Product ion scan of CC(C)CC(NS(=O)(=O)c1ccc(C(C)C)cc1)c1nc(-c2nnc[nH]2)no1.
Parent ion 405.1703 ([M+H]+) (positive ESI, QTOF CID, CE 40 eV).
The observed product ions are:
> mz: 91.0549 rel: 535
> mz: 93.0714 rel: 45
> mz: 117.0711 rel: 119
> mz: 119.0860 rel: 1000
> mz: 138.0418 rel: 211
> mz: 147.0925 rel: 344
> mz: 183.0477 rel: 452
> mz: 268.1399 rel: 32
Collision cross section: 211.0
